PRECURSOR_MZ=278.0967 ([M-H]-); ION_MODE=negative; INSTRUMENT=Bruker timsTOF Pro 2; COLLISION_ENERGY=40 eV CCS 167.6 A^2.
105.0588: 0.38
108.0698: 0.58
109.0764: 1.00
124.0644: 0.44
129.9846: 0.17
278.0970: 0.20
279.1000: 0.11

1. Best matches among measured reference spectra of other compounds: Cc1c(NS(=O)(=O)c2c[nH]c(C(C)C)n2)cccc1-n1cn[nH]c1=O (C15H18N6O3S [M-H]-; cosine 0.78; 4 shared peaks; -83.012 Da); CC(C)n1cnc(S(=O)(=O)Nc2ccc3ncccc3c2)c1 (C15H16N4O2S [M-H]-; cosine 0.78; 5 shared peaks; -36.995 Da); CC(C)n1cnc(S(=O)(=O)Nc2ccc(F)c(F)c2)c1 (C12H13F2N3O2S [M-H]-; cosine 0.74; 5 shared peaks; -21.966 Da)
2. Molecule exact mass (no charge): 279.1041
3. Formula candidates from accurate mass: C13H17N3O2S (-0.6 ppm), C18H14FNO (-7.0 ppm), C12H22ClNO2S (-7.2 ppm), C10H18ClF4NO (+9.6 ppm); 25 CHNOPSFCl formulas within 10 ppm
4. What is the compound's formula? C13H17N3O2S
5. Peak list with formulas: 129.9846 C3H2N2O2S-; 109.0764 C6H9N2-; 108.0698 C6H8N2-; 105.0588 C7H7N-
6. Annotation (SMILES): CCCn1cnc(S(=O)(=O)Nc2cccc(C)c2)c1
7. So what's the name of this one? N-(3-methylphenyl)-1-propyl-1H-imidazole-4-sulfonamide
